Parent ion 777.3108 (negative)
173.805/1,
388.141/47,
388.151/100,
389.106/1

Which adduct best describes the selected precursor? [2M-H]-
What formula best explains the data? C19H23N3O6
Instrument: Bruker timsTOF Pro 2
CE: 20 eV
CCS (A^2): 270.9
